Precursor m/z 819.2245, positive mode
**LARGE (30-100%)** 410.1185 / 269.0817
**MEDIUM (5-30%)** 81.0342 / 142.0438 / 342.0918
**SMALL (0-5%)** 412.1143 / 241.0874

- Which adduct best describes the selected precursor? [2M+H]+
- Monoisotopic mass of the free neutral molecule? 409.1096
- Candidate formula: C21H19N3O4S
- Propose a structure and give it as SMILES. Oc1ccc2c(CSc3nnc(C4CC4)n3Cc3ccco3)cc(=O)oc2c1C
- Which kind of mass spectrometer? Bruker timsTOF Pro 2
- CE: 40 eV
- Collision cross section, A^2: 268.3
